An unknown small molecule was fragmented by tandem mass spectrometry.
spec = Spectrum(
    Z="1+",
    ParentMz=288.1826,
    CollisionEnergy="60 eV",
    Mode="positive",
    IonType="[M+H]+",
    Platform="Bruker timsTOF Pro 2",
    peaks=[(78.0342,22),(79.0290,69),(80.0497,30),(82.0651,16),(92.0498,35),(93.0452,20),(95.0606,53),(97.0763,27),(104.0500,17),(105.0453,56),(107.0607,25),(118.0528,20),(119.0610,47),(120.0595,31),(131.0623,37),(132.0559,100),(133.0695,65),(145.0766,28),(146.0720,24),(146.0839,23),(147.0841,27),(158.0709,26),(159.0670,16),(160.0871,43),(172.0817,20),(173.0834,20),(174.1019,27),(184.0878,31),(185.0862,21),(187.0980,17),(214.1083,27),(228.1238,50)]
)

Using [M+H]+, the arithmetic 288.1826 - 1.0073 gives 287.1753 Da for M.
Only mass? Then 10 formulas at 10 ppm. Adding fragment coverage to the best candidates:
C12H22FN5O2 -1.5 ppm, 40%
C15H21N5O +2.5 ppm, 87%
C13H26N3O2P -3.3 ppm, 39%
C12H25N5OS -9.3 ppm, 43%
On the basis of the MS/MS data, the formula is C15H21N5O (+2.5 ppm; 8 rings and double bonds).
Interpreting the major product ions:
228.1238 C12H14N5+, loss of C3H8O
160.0871 C9H10N3+, loss of C6H12N2O
132.0559 C7H6N3+, loss of C8H16N2O
131.0623 C8H7N2+, loss of C7H15N3O
119.0610 C7H7N2+, loss of C8H15N3O
105.0453 C6H5N2+, loss of C9H17N3O
95.0606 C5H7N2+, loss of C10H15N3O
80.0497 C5H6N+, loss of C10H16N4O
79.0290 C4H3N2+, loss of C11H19N3O
Which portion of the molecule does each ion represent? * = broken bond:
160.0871 *c1ccc(N2CCCC(*)C2)nn1
95.0606 *n1nc(C)cc1C
80.0497 *C1CCCN(*)C1
Pretty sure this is COC1CCCN(c2ccc(-n3nc(C)cc3C)nn2)C1 - formula checks out as C15H21N5O.
